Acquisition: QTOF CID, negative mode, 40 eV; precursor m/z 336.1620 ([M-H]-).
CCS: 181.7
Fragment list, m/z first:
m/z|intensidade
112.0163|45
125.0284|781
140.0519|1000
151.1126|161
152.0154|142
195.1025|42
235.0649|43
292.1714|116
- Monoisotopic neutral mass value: 337.1689
- Give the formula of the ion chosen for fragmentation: C18H23FNO4-
- Exercise: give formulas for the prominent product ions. 292.1714 C17H23FNO2-; 152.0154 C7H3FNO2-; 151.1126 C10H15O-; 140.0519 C7H7FNO-; 125.0284 C6H4FNO-
- Give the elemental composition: C18H24FNO4
- Degrees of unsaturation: 7
- Identify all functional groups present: carboxylic acid, amide, methoxy, benzene ring, aryl fluoride
- Proposed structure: COc1cc(F)cc(NC(=O)C(C)(CC(=O)O)C2CCCCC2)c1
- Can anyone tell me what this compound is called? 3-cyclohexyl-3-[(3-fluoro-5-methoxyphenyl)carbamoyl]-3-methylpropanoic acid
